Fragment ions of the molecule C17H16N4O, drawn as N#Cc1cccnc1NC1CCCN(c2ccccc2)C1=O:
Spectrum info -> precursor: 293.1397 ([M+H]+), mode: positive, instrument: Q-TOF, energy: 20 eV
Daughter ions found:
146.0969 : 91% "C10H12N+", 172.0876 : 15% "C10H10N3+", 174.0923 : 8% "C11H12NO+", 200.0821 : 52% "C11H10N3O+", 293.1405 : 100% "C17H17N4O+"
